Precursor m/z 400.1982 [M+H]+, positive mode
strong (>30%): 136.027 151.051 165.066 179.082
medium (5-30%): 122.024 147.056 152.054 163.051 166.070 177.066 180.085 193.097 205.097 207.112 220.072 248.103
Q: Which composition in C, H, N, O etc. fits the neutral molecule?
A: C20H25N5O4
Q: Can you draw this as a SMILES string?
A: CCOC(=O)c1ccc(N2CCCN(C(=O)Nc3cccnc3OC)CC2)nc1
Q: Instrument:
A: Bruker timsTOF Pro 2
Q: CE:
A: 60 eV
Q: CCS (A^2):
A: 185.0
